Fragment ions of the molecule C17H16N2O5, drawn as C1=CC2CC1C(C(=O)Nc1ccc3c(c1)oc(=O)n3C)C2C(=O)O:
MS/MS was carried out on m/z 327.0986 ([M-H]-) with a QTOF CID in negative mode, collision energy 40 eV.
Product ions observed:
**dominant (> 30 %)** 148.027 / 175.014 [C8H3N2O3-] / 201.031 [C10H5N2O3-] / 202.038 [C10H6N2O3-] / 217.062 [C11H9N2O3-]
**intermediate (5–30 %)** 119.050 [C8H7O-] / 163.051 [C8H7N2O2-]
**minor (≤ 5 %)** 174.042
Ion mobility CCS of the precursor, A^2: 179.1
